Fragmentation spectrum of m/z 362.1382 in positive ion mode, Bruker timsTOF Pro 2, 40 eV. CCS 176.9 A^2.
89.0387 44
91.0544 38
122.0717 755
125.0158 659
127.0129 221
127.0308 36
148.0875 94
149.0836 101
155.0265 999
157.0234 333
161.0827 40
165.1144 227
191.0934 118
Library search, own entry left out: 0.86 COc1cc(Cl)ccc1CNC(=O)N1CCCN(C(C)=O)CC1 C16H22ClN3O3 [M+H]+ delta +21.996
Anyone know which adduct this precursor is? [M+H]+
Neutral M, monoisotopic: 361.1306
Which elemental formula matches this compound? C17H20ClN5O2
Are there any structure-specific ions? 125.0158 = chlorobenzyl, 91.0544 = benzyl/tropylium
Suggested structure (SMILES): c1cc(Cl)cc(OC)c1CNC(=O)N1CCN(c2ncccn2)CC1
